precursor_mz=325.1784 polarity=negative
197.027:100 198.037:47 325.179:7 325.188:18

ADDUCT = [M-H]-
FORMULA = C17H22N6O
SMILES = CCn1cc(C2NC(=O)CCC2Nc2ccnc(C3CC3)n2)cn1
INSTRUMENT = Bruker timsTOF Pro 2
COLLISION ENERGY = 40 eV
CCS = 190.3
